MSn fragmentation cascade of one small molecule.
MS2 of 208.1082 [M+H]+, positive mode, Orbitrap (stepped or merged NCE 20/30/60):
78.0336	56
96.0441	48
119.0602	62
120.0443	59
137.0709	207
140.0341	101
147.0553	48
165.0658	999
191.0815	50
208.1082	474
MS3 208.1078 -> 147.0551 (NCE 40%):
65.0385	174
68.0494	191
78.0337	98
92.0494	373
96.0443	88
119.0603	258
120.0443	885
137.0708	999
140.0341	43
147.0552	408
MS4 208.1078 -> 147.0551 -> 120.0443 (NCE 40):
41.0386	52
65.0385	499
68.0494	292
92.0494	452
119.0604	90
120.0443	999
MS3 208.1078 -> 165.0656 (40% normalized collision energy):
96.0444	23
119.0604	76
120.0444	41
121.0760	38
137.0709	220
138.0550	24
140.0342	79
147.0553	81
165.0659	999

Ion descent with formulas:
C10H14N3O2+ -(C2H7NO)-> C8H7N2O+ -(CHN)-> C7H6NO+
C10H14N3O2+ -(C2H5N)-> C8H9N2O2+
Question: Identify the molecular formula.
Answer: C10H13N3O2
Question: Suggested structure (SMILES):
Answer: c1(N2CCNCC2)ccc(C(=O)O)cn1
